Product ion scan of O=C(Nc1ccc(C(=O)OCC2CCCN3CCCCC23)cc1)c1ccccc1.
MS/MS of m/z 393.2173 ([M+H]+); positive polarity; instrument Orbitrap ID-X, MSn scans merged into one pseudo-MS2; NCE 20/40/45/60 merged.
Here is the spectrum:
high, above 30% of base peak: [105.0334 121.0283 152.1433 224.0708 393.2173]
mid, 5-30%: [51.0229 65.0385 77.0385 84.0807 95.0490 98.0964 124.1120]
